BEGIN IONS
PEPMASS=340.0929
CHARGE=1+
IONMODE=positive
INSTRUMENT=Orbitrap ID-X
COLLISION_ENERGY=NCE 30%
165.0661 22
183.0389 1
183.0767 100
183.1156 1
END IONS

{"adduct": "[M+H]+", "neutral_mass": "339.0853", "formula": "C15H15F2N3O2S", "precursor_ion": "C15H16F2N3O2S+", "smiles": "O=C(Nc1ccc(SC(F)F)cc1)c1cc2n(n1)CCCC2O"}
